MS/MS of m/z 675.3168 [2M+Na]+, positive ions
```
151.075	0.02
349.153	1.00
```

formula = C19H22N2O3
precursor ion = C38H44N4NaO6+
fragments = 349.153 C19H22N2NaO3+
smiles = n1c(C)cccc1C(=O)N(Cc1ccc(OC)cc1OC)C1CC1
instrument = Bruker timsTOF Pro 2
collision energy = 40 eV
ccs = 261.9
